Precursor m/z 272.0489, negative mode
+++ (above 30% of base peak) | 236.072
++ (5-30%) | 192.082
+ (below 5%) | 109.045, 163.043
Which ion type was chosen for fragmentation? [M+Cl]-
MONOISOTOPIC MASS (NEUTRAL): 237.0801
Determine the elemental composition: C12H12FNO3
Determine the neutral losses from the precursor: ClH (hydrogen chloride) to 236.072
Can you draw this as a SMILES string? c1c(F)cc(C)cc1C(=O)NC1(C(=O)O)CC1
MS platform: Orbitrap ID-X
Which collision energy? NCE 20
